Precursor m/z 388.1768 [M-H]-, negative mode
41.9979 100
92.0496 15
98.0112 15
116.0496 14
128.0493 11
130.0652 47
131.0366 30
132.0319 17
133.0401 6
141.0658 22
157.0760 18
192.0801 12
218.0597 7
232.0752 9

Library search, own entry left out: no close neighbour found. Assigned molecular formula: C22H23N5O2. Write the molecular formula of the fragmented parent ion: C22H22N5O2-. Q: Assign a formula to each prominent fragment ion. 157.0760 C10H9N2-; 130.0652 C9H8N-; 128.0493 C9H6N-; 116.0496 C8H6N-; 92.0496 C6H6N-; 41.9979 CNO-. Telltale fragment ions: 41.9979 = cyanate. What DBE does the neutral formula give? 14. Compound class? Organoheterocyclic compounds > Benzo-1,2,3-triazines. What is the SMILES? CC(C)C(C(=O)NCCc1c[nH]c2ccccc12)n1nnc2ccccc2c1=O. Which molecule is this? EiM07-17983. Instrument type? Orbitrap ID-X. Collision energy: NCE 60%.
